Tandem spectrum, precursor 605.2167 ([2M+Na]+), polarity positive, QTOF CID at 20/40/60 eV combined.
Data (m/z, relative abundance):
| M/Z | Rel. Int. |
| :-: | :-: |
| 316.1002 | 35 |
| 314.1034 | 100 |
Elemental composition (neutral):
C15H18ClN3O
